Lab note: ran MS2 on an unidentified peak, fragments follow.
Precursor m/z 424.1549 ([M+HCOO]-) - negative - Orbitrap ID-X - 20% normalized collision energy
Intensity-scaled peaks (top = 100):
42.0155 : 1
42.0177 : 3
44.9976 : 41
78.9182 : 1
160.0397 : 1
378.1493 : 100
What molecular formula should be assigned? C18H25N3O4S
Which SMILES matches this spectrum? O=C(NCC(=O)N1CCN(C2CCS(=O)(=O)CC2)CC1)c1ccccc1
